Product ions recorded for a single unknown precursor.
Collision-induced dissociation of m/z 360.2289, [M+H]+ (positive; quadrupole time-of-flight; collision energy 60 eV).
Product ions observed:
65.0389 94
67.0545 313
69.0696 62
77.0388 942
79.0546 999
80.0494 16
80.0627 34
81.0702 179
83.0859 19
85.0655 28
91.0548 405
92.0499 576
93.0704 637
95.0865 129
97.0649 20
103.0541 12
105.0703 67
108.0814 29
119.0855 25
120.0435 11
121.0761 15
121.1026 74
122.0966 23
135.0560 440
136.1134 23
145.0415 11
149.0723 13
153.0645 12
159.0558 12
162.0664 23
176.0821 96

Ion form [M+H]+; neutral M computed as 360.2289 - 1.0073 = 359.2216.
28 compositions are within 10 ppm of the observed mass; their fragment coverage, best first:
C20H29N3O3 +2.0 ppm, 100%
C14H30N7O2P +4.9 ppm, 100%
C16H25N9O +9.5 ppm, 100%
C18H26FN7 -4.9 ppm, 99%
C17H31ClFN5 -10.0 ppm, 99%
C16H25N9O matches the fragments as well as C20H29N3O3; still, the formula is C20H29N3O3 (+2.0 ppm, RDBE 8).
Assigned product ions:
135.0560 C7H7N2O+, loss of C13H23NO2
95.0865 C7H11+, loss of C13H19N3O3
93.0704 C7H9+, loss of C13H21N3O3
92.0499 C6H6N+, loss of C14H24N2O3
91.0548 C7H7+, loss of C13H23N3O3
81.0702 C6H9+, loss of C14H21N3O3
79.0546 C6H7+, loss of C14H23N3O3
77.0388 C6H5+, loss of C14H25N3O3
67.0545 C5H7+, loss of C15H23N3O3
Spectrum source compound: CCOC1CC(N(C)C(=O)c2cc(C)c(C(N)=O)cn2)C12CCCCC2, C20H29N3O3.
